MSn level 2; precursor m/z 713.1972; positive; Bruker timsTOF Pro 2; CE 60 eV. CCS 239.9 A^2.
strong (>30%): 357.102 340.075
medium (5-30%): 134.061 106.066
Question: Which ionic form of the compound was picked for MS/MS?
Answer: [2M+H]+
Question: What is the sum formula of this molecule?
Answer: C17H16N4O3S
Question: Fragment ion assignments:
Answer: 340.075 C17H14N3O3S+; 134.061 C8H8NO+; 106.066 C7H8N+
Question: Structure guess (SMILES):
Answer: CS(=O)(=O)c1ccc2ncnc(NCc3ccc(C(N)=O)cc3)c2c1
Question: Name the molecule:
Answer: 4-{[(6-methanesulfonylquinazolin-4-yl)amino]methyl}benzamide
